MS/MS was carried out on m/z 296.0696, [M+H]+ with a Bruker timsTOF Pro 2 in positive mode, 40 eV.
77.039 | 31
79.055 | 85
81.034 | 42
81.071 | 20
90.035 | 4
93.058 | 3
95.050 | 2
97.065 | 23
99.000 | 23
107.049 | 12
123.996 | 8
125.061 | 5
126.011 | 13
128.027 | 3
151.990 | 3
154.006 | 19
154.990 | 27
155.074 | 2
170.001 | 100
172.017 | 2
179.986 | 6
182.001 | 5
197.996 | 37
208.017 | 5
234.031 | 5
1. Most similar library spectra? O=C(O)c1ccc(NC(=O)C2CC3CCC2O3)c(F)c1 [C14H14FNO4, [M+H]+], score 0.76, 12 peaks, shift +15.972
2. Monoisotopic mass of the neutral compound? 295.0611
3. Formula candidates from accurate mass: C14H14ClNO4 (+4.0 ppm), C7H8F3N7O3 (-5.9 ppm), C10H18NO5PS (-6.8 ppm), C8H15ClN5O3P (+7.5 ppm); 52 CHNOPSFCl formulas within 10 ppm
4. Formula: C14H14ClNO4
5. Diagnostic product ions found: 77.039 = phenyl
6. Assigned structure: O=C(O)c1cc(Cl)cc(NC(=O)C2CC3CCC2O3)c1
7. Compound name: 3-chloro-5-{7-oxabicyclo[2.2.1]heptane-2-amido}benzoic acid
